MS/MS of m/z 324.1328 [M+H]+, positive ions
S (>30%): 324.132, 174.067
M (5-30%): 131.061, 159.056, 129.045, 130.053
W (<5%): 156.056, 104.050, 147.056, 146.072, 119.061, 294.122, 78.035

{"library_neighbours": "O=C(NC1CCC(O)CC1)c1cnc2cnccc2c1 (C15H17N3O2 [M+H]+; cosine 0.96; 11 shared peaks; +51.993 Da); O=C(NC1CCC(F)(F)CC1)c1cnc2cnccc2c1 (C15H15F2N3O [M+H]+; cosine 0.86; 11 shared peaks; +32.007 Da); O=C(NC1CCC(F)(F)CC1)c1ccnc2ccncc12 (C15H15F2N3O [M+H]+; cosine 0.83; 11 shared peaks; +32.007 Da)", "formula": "C16H16F3N3O", "smiles": "O=C(NC1CCC(C(F)(F)F)CC1)c1cnc2cnccc2c1", "name": "N-[4-(trifluoromethyl)cyclohexyl]-1,7-naphthyridine-3-carboxamide", "instrument": "Bruker timsTOF Pro 2", "collision_energy": "stepped 20/40/60 eV", "ccs": "182.4"}
